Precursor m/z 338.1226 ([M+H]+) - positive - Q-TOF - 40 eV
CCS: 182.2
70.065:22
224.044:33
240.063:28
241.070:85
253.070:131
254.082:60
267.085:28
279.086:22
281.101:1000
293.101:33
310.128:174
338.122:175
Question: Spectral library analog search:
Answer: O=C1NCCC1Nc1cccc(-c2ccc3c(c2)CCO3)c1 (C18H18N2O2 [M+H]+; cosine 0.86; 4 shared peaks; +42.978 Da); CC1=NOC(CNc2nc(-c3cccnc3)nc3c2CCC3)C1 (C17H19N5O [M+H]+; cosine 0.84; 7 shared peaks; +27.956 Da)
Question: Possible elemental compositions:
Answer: C15H14F3N5O (+0.8 ppm), C14H18F3NO5 (+4.8 ppm), C13H20FNO8 (-5.8 ppm), C8H19F3N5O4P (+7.9 ppm); 60 CHNOPSFCl formulas within 10 ppm
Question: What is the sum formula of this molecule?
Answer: C15H14F3N5O
Question: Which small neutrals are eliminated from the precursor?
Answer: CO (carbon monoxide) to 310.128
Question: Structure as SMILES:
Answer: CC1CN(c2cc(C(F)(F)F)nc(-c3cccnc3)n2)CC(=O)N1
